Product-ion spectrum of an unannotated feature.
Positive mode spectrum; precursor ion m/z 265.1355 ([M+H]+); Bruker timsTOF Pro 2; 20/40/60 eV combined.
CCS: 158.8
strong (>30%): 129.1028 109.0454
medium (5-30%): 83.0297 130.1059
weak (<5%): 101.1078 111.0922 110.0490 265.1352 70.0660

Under [M+H]+, neutral M equals 265.1355 - 1.0073 = 264.1282 Da.
Tolerance 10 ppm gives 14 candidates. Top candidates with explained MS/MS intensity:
C11H18F2N2O3 -1.2 ppm, 69%
C14H17FN2O2 +3.1 ppm, 96%
C17H16N2O +7.4 ppm, 64%
C7H14F2N8O +8.9 ppm, 95%
C11H21FN2O2S -9.7 ppm, 69%
The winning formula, C14H17FN2O2, shows a +3.1 ppm deviation and RDBE 7.
Identify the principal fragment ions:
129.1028 C6H13N2O+, loss of C8H5FO
109.0454 C7H6F+, loss of C7H12N2O2; fluorobenzyl
101.1078 C5H13N2+, loss of C9H5FO2
Bond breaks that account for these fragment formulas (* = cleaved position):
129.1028 *N(C)C1CCN(C)C1=O
109.0454 *Cc1cccc(F)c1
This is 2-(3-fluorophenyl)-N-methyl-N-(1-methyl-2-oxopyrrolidin-3-yl)acetamide (C14H17FN2O2): CN1CCC(N(C)C(=O)Cc2cccc(F)c2)C1=O
Caveat: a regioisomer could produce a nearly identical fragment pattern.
